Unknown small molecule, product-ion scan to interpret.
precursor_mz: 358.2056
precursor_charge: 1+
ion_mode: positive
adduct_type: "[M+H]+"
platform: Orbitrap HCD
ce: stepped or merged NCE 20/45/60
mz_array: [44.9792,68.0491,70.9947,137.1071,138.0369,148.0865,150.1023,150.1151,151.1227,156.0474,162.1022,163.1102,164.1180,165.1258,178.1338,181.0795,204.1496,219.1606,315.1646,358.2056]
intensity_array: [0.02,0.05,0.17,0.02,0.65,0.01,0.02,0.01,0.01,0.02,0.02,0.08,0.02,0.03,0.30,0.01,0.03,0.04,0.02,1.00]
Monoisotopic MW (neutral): 357.1987
What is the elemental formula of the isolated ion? C19H28N5S+
For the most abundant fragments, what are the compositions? 178.1338 C10H16N3+, 163.1102 C9H13N3+, 138.0369 C7H8NS+
m/z 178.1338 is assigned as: C10H16N3+
Neutral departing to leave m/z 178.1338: C9H12N2S
Determine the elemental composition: C19H27N5S
Note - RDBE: 9
Which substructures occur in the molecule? tertiary amine, aniline nitrogen, piperazine, thiazole, pyrimidine
Name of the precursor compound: 4-tert-butyl-6-{4-[(2-cyclopropyl-1,3-thiazol-4-yl)methyl]piperazin-1-yl}pyrimidine
Suggested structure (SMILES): CC(C)(C)c1cc(N2CCN(Cc3csc(C4CC4)n3)CC2)ncn1
